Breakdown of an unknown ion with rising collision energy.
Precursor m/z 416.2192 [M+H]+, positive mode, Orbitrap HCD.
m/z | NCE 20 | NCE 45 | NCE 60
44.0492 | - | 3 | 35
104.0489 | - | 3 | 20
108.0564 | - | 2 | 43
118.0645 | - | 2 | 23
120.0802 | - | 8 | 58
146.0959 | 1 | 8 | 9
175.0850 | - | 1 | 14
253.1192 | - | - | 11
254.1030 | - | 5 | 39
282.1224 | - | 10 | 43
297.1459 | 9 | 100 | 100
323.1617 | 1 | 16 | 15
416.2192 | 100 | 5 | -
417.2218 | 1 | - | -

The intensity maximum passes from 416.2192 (C23H26N7O+) at low energy to 297.1459 (C15H17N6O+) at high energy.
Formula: C23H25N7O
Smiles: n1cc2c(N3CCN(c4ccccc4)CC3)nc(Nc3ccc(OC)cc3)nc2n1C
